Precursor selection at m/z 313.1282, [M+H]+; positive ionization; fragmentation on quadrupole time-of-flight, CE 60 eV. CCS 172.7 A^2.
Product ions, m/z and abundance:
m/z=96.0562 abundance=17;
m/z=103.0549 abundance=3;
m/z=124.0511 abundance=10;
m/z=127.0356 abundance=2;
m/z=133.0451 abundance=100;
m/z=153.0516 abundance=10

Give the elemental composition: C14H15F3N4O. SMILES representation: Cc1n[nH]c(CC(=O)NC(C)c2ccccc2C(F)(F)F)n1. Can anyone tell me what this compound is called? 2-(3-methyl-1H-1,2,4-triazol-5-yl)-N-{1-[2-(trifluoromethyl)phenyl]ethyl}acetamide.
